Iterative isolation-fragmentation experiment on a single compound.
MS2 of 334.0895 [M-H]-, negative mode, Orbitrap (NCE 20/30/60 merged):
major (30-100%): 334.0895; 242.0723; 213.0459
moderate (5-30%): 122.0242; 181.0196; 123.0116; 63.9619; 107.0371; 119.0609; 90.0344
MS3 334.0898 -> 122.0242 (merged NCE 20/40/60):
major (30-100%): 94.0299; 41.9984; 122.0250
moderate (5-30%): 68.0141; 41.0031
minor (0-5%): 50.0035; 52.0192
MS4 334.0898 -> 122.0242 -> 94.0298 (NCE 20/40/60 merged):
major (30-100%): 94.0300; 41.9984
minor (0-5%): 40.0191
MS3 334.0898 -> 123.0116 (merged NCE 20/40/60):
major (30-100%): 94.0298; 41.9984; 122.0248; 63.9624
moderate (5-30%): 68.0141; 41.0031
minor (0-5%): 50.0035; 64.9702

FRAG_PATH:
C12H20N3O4S2- -(C9H13N3OS)-> C3H7O3S-
Formula: C12H21N3O4S2. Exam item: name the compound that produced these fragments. 4-(2-methoxyethanesulfonamido)-N,N,N-trimethylbenzene-1-sulfonoimidamide. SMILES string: CN=S(=O)(c1ccc(NS(=O)(=O)CCOC)cc1)N(C)C.
